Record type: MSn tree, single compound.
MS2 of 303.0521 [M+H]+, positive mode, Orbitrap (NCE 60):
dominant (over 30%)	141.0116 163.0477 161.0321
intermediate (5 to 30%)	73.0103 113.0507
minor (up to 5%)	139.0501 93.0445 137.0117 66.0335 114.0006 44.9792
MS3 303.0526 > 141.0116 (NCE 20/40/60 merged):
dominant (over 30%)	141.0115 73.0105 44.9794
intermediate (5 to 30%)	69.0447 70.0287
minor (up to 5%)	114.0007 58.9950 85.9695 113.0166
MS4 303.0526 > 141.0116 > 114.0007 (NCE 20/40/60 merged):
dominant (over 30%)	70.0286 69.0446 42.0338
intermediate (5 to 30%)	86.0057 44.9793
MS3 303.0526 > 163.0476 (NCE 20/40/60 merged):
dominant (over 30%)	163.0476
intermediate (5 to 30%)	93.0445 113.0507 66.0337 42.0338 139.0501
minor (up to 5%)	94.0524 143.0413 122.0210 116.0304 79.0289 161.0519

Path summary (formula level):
C11H10F3N4OS+ -(C6H5F3N2)-> C5H5N2OS+ -(CHN)-> C4H4NOS+
C11H10F3N4OS+ -(C5H4N2OS)-> C6H6F3N2+
Formula	C11H9F3N4OS
Smiles	Cc1nc(C(=O)Nc2ncc(C)s2)cc(C(F)(F)F)n1
